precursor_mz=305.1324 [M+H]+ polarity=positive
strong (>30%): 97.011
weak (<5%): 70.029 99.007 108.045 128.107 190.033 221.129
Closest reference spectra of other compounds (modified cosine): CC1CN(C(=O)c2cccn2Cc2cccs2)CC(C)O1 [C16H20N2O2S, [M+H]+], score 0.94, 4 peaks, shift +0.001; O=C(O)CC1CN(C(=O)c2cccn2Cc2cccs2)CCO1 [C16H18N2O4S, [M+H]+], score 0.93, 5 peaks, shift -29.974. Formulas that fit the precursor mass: C16H17F5 (+0.3 ppm), C16H20N2O2S (+1.9 ppm), C21H17FO (-4.0 ppm), C10H22F2N2O4S (-5.6 ppm); 42 CHNOPSFCl formulas within 10 ppm. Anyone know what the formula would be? C16H20N2O2S. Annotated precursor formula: C16H21N2O2S+. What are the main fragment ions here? 108.045 C6H6NO+; 97.011 C5H5S+. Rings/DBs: 8. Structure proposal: CC1(C)CN(C(=O)c2cccn2Cc2cccs2)CCO1. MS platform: Bruker timsTOF Pro 2. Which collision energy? 40 eV. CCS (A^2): 167.3.
